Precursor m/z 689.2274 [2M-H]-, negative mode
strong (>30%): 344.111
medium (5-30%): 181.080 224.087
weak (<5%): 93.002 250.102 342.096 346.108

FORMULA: C14H23N3O3S2
FRAGMENTS: 344.111 C14H22N3O3S2-, 250.102 C12H16N3OS-, 224.087 C10H14N3OS-, 181.080 C9H13N2S-, 93.002 C2H5O2S-
SMILES: CCS(=O)(=O)CCNC(=O)Nc1ncc(C2CCCCC2)s1
INSTRUMENT: Bruker timsTOF Pro 2
COLLISION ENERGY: 40 eV
CCS: 269.4
